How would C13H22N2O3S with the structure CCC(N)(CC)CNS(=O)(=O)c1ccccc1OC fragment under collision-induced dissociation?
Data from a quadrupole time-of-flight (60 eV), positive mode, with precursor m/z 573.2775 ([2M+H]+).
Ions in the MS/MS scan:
above 30% of base peak: [171.0112]
5-30%: [79.0557 83.0851 84.0817 98.0955 123.0426 172.0192 173.0067 188.0356]
below 5%: [99.1050]
